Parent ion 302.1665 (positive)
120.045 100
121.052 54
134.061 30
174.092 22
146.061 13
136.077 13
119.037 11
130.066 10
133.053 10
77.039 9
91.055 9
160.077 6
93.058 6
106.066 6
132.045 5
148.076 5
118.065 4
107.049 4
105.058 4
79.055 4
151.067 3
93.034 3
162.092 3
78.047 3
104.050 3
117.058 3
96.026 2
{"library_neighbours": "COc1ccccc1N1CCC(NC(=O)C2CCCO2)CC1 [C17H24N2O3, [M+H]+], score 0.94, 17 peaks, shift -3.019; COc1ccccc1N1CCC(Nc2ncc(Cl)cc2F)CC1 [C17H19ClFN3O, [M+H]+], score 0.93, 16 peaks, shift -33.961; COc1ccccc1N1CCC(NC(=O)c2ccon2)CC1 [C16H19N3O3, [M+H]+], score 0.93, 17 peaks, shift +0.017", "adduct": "[M+H]+", "neutral_mass": "301.1590", "candidate_formulas": "C17H20FN3O (+0.6 ppm), C20H19N3 (+4.4 ppm), C17H23N3S (-6.8 ppm); 21 CHNOPSFCl formulas within 10 ppm", "formula": "C17H20FN3O", "precursor_ion": "C17H21FN3O+", "fragments": "174.092 C11H12NO+; 146.061 C9H8NO+; 134.061 C8H8NO+; 121.052 C7H7NO+; 120.045 C7H6NO+", "smiles": "COc1ccccc1N1CCC(Nc2ncccc2F)CC1", "instrument": "Bruker timsTOF Pro 2", "collision_energy": "60 eV", "ccs": "166.5"}
